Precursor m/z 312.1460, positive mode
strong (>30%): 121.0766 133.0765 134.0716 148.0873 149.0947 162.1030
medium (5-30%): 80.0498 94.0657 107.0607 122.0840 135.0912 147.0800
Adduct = [M+H]+
Candidate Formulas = C16H17N5O2 (+1.6 ppm), C13H18FN5O3 (-2.1 ppm), C13H23F2NO3S (+6.6 ppm); 27 CHNOPSFCl formulas within 10 ppm
Formula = C16H17N5O2
Fragments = 148.0873 C8H10N3+, 134.0716 C7H8N3+, 133.0765 C8H9N2+
Groups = tertiary amine, furan, pyrimidine
Smiles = c1(C)ccoc1-c1nnc(CN2CCc3cnc(C)nc3C2)o1
Name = 2-({2-methyl-5H,6H,7H,8H-pyrido[3,4-d]pyrimidin-7-yl}methyl)-5-(3-methylfuran-2-yl)-1,3,4-oxadiazole
Instrument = Bruker timsTOF Pro 2
Collision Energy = 60 eV
Ccs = 174.0
